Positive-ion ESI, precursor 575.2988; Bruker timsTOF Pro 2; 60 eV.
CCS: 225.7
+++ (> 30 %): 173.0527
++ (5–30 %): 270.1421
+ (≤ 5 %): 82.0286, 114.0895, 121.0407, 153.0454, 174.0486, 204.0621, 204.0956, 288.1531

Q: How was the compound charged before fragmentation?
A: [2M+H]+
Q: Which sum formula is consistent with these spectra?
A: C13H19F2N3O2
Q: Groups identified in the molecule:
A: amide, alcohol, pyrazole
Q: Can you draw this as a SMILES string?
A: c1(C)nn(CC(F)F)cc1C(=O)N(C)C1CCCC1O
